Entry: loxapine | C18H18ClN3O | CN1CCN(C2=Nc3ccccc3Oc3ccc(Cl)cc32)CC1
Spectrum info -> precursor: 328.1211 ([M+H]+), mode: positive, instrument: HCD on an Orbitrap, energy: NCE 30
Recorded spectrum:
84.0807 (22.4) = C5H10N+; 271.0632 (100.0) = C15H12ClN2O+; 297.0791 (6.3) = C17H14ClN2O+; 328.1212 (10.3) = C18H19ClN3O+
